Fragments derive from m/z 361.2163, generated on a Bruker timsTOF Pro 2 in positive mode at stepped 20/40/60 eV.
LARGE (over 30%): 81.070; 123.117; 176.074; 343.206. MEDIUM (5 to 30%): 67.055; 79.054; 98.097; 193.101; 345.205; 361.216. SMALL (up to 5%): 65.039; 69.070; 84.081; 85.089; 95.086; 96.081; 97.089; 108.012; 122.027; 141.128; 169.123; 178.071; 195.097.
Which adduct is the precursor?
[M+H]+
Candidate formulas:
C17H32N2O4S (+2.1 ppm), C20H29ClN4 (+2.6 ppm), C22H29FO3 (-2.9 ppm), C10H27ClF2N10 (+3.7 ppm), C18H33FN2S2 (+5.8 ppm); 38 CHNOPSFCl formulas within 10 ppm
What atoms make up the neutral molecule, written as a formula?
C17H32N2O4S
Calc. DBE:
3
Translate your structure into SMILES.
CC(C)(C(=O)NCC1CCN(S(C)(=O)=O)CC1)C1CCC(O)CC1
